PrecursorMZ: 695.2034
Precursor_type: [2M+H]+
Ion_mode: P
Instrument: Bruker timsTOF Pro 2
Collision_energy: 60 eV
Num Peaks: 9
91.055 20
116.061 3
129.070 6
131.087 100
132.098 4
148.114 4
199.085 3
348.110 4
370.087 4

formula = C18H18FNO3S
name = N-[cyclopropyl(phenyl)methyl]-2-(2-fluorobenzenesulfonyl)acetamide
smiles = O=C(CS(=O)(=O)c1ccccc1F)NC(c1ccccc1)C1CC1
